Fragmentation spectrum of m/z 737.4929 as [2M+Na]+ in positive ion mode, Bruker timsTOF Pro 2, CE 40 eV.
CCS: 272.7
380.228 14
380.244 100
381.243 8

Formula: C20H31N5O. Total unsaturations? 8.
